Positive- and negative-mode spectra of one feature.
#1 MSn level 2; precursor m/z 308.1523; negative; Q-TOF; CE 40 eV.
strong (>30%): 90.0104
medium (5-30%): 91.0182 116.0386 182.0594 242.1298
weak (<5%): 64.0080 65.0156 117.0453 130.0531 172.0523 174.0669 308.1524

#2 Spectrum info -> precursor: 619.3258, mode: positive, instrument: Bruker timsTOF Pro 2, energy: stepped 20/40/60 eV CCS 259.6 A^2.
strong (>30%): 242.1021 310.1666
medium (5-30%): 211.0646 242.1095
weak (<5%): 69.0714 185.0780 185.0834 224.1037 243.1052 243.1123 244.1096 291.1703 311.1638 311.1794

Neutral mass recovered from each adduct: 309.1596 from 308.1523 as [M-H]-, 309.1593 from 619.3258 as [2M+H]+.
So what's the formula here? C17H19N5O. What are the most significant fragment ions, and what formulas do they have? from the [M-H]- precursor, 91.0182 C6H3O-, 90.0104 C4N3-, 64.0080 C3N2-. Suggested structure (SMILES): CC(C1CC1)N(C)C(=O)c1ccc(-n2ncc(C#N)c2N)cc1.
